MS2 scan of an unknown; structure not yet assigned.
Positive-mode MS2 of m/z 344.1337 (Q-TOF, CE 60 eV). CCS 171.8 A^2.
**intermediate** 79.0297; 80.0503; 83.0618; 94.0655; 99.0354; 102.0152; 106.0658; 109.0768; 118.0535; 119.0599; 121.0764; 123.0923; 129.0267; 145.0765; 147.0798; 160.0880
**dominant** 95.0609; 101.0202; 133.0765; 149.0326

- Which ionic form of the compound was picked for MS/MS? [M+H]+
- Formula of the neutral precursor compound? C14H16F3N5O2
- Translate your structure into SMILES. Cn1nccc1C1OCCC1NC(=O)Cn1ccc(C(F)(F)F)n1
